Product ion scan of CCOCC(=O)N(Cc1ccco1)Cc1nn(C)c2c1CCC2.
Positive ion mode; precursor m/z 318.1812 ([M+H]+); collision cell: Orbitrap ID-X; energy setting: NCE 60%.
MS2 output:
-----
- 81.0331:100.0 <C5H5O+>
- 135.0913:70.5 <C8H11N2+>
- 53.0383:13.8 <C4H5+>
- 67.0539:8.4
- 94.0647:4.6 <C6H8N+>
- 42.0337:2.2
-----
